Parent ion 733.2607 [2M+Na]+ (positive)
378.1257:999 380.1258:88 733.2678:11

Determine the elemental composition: C19H21N3O2S
The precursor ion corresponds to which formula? C38H42N6NaO4S2+
Instrument: Bruker timsTOF Pro 2
Collision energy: 20 eV
CCS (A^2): 274.2
